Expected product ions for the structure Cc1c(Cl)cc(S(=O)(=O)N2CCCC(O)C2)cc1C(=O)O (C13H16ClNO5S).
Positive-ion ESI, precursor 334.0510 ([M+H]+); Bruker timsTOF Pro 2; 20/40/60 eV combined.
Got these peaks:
BEGIN PEAKS
77.0386: 59 [C6H5+]
83.0730: 3 [C5H9N+]
84.0805: 9 [C5H10N+]
113.0154: 29 [C6H6Cl+]
141.0102: 5 [C7H6ClO+]
169.0057: 73 [C8H6ClO2+]
197.0139: 4
232.9677: 17 [C8H6ClO4S+]
261.9944: 12 [C9H9ClNO4S+]
316.0408: 100 [C13H15ClNO4S+]
334.0498: 10 [C13H17ClNO5S+]
END PEAKS
CCS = 171.9
